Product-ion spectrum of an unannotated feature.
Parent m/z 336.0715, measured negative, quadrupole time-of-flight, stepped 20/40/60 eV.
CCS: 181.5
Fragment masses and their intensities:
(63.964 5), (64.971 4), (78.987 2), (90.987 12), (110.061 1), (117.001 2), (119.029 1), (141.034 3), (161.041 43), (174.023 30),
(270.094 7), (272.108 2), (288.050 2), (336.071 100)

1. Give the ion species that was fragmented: [M-H]-
2. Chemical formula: C16H16FNO4S
3. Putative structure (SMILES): C1CC(CNC(=O)c2ccc(-c3ccc(F)cc3)o2)CS1(=O)=O
